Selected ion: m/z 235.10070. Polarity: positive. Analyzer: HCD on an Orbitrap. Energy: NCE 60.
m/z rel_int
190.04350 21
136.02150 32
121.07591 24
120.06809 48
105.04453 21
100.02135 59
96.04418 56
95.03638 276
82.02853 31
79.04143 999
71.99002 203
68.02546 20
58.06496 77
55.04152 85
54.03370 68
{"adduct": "[M+H]+", "formula": "C11H14N4S", "smiles": "CC(=NNC(=S)N1CCC1)c1ccccn1"}
